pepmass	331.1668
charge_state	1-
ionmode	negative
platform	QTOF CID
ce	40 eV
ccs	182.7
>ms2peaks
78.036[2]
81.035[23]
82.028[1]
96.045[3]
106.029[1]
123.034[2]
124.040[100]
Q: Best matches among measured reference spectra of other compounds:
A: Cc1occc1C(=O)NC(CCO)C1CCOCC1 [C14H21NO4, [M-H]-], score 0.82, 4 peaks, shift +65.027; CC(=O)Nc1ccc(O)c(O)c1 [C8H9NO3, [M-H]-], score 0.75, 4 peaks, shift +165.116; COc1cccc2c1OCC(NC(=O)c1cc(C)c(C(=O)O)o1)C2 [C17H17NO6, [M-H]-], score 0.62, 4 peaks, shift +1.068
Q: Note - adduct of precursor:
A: [M-H]-
Q: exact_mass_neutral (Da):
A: 332.1736
Q: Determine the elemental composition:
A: C18H24N2O4
Q: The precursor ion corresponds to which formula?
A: C18H23N2O4-
Q: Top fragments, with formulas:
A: 124.040 C6H6NO2-; 96.045 C5H6NO-; 81.035 C5H5O-
Q: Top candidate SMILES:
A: Cc1occc1C(=O)NCC(C)(NC(=O)c1ccoc1C)C(C)C
